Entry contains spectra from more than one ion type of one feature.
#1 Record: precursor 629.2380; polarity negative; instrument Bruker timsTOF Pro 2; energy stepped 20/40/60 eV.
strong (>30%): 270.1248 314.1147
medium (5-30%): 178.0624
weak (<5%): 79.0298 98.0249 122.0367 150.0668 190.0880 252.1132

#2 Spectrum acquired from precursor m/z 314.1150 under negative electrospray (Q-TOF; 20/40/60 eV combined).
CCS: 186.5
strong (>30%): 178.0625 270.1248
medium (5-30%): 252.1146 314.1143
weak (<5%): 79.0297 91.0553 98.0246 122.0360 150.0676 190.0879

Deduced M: 315.1226 from 629.2380 as [2M-H]-, 315.1223 from 314.1150 as [M-H]-.
FORMULA: C16H17N3O4
FRAGMENTS: from the [2M-H]- precursor, 314.1147 C16H16N3O4-; 270.1248 C15H16N3O2-; 252.1132 C15H14N3O-; 178.0624 C8H8N3O2-
SMILES: CC(NC(=O)c1cnc(C(=O)O)cn1)C(O)Cc1ccccc1
